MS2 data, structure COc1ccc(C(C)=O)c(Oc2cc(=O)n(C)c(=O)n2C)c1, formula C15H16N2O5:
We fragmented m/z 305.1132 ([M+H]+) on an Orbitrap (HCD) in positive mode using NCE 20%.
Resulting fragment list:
abundant [>30%] at m/z 287.103 [C15H15N2O4+],305.113 [C15H17N2O5+].
less abundant [5-30%] at m/z 149.059 [C9H9O2+],151.039 [C8H7O3+],181.060,206.081,217.049.
low abundance [<5%] at m/z 82.028,230.081,263.102 [C13H15N2O4+].
